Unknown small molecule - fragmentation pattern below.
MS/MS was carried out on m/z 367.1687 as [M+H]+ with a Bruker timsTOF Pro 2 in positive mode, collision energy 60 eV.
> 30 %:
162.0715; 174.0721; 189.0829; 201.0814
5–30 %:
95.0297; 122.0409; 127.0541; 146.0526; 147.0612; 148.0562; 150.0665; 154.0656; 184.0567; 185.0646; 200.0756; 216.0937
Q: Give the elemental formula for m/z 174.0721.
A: C11H9FN+
Q: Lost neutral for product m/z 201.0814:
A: C7H10N4O
Q: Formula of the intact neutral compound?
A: C19H19FN6O
Q: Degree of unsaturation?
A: 13
Q: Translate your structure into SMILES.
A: O=C(c1cn(C2CCC2)nn1)N1CCc2c(ncn2-c2ccc(F)cc2)C1
